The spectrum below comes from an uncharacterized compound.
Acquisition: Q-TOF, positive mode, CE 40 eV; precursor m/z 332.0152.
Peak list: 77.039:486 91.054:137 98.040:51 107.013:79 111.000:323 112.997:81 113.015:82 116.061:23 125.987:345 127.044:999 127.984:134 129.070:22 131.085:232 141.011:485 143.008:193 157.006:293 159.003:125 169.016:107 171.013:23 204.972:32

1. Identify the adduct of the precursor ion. [M+H]+
2. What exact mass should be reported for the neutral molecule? 331.0081
3. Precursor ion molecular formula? C13H12ClFNO4S+
4. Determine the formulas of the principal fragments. 113.015 C6H6Cl+, 111.000 C6H4Cl+, 98.040 C5H5FN+, 91.054 C7H7+, 77.039 C6H5+
5. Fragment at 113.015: C6H6Cl+
6. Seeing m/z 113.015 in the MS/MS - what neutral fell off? C7H6FNO4S
7. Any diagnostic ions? 77.039 = phenyl
8. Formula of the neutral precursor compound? C13H11ClFNO4S
9. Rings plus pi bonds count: 8
10. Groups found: phenol, methoxy, aniline nitrogen, sulfonamide, benzene ring, aryl fluoride, aryl chloride
11. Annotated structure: COc1ccc(S(=O)(=O)Nc2c(O)cccc2F)cc1Cl
